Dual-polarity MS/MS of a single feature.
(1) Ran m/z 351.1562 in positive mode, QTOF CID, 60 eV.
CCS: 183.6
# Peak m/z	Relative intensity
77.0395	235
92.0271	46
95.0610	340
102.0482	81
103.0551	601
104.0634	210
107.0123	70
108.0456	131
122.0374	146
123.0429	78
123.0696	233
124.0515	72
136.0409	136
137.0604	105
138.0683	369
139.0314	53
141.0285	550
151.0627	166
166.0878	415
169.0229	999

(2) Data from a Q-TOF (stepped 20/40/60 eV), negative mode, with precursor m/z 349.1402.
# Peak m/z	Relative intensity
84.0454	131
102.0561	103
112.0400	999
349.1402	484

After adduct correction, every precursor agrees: 350.1489 from 351.1562 as [M+H]+, 350.1475 from 349.1402 as [M-H]-.
- Neutral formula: C17H22N2O6
- Which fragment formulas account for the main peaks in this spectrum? from the [M+H]+ precursor, 166.0878 C9H12NO2+; 138.0683 C8H10O2+; 123.0696 C7H9NO+; 95.0610 C5H7N2+; 77.0395 C6H5+
- Resolved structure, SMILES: COc1cc(OC)cc(N2CC(C(=O)N(C)CCC(=O)O)CC2=O)c1
